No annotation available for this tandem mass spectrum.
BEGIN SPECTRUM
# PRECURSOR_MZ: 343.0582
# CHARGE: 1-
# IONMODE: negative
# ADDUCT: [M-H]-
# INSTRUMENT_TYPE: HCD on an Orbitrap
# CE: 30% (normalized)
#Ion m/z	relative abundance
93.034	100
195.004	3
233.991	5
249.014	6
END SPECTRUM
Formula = C17H16N2O2S2
Smiles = c1cccc(OCCC(=O)Nc2nc3ccc(SC)cc3s2)c1
